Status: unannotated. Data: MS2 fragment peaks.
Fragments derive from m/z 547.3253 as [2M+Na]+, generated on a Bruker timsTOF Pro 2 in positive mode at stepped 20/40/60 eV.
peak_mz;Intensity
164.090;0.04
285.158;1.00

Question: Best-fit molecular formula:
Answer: C15H22N2O2
Question: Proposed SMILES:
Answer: Cc1ccc(OC(C)C(=O)N2CCNCC2)c(C)c1
Question: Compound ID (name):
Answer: 2-(2,4-dimethylphenoxy)-1-(piperazin-1-yl)propan-1-one
